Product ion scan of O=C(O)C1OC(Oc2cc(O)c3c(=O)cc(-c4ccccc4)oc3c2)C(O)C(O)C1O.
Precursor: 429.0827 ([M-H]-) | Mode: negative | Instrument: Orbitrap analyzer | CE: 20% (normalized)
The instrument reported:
{(59.0134,8)[C2H3O2-] (85.0291,16)[C4H5O2-] (95.0134,11)[C5H3O2-] (99.0083,7)[C4H3O3-] (103.0033,7)[C3H3O4-] (113.0241,100)[C5H5O3-] (175.0243,30)[C6H7O6-] (253.0495,93)[C15H9O4-]}
